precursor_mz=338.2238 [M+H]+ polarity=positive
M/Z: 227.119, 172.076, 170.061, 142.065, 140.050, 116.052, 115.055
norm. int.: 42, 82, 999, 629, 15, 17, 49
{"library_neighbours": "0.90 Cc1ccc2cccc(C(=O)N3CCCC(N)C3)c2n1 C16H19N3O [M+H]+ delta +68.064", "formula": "C21H27N3O", "smiles": "c1cccc2cc(C(=O)N3CCCN(C4CCCC4)CC3)c(C)nc12", "name": "3-(4-cyclopentyl-1,4-diazepane-1-carbonyl)-2-methylquinoline", "instrument": "Bruker timsTOF Pro 2", "collision_energy": "40 eV", "ccs": "184.6"}
